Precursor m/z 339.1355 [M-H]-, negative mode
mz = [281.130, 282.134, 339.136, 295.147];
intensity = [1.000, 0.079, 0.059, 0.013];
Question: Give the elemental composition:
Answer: C19H20N2O4
Question: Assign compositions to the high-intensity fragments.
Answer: 281.130 C17H17N2O2-
Question: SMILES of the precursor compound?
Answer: CN1CCCN(C(=O)c2ccc(OCC(=O)O)cc2)c2ccccc21
Question: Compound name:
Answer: 2-[4-(5-methyl-2,3,4,5-tetrahydro-1H-1,5-benzodiazepine-1-carbonyl)phenoxy]acetic acid
Question: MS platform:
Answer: Bruker timsTOF Pro 2
Question: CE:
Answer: 20 eV
Question: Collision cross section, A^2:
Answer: 184.8
